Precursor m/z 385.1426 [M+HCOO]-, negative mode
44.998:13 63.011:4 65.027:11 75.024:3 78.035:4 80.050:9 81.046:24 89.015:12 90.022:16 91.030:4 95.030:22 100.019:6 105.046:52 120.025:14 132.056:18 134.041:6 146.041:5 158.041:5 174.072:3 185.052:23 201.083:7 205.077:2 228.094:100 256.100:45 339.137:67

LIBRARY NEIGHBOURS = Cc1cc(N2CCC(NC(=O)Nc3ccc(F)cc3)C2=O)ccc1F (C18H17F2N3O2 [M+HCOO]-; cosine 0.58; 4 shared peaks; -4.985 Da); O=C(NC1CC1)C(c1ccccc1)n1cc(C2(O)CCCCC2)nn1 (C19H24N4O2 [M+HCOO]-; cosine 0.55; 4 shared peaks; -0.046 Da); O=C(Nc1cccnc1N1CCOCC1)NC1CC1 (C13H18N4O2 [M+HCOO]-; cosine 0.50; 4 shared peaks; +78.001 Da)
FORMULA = C17H17FN6O
FRAGMENTS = 339.137 C17H16FN6O-; 256.100 C13H11FN5-; 134.041 C8H5FN-; 120.025 C7H3FN-; 95.030 C6H4F-; 81.046 C4H5N2-; 80.050 C5H6N-; 65.027 C4H3N-
NEUTRAL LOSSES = CH2O2 (formic acid from the adduct) to 339.137
SMILES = Cn1cc(-c2cn(C(C(=O)NC3CC3)c3ccc(F)cc3)nn2)cn1
INSTRUMENT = Orbitrap ID-X, MSn scans merged into one pseudo-MS2
COLLISION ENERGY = NCE 15/20/40/60 merged
